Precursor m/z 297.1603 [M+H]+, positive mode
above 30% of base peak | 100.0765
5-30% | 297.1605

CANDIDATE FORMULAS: C9H22FN6O2P (+1.5 ppm), C18H20N2O2 (+1.8 ppm), C8H18F2N8O2 (+3.2 ppm), C11H25FN4S2 (+8.6 ppm); 24 CHNOPSFCl formulas within 10 ppm
FORMULA: C18H20N2O2
PRECURSOR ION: C18H21N2O2+
SMILES: O=C(CN1CCOCC1)Nc1ccccc1-c1ccccc1
INSTRUMENT: Bruker timsTOF Pro 2
COLLISION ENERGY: stepped 20/40/60 eV
CCS: 167.8
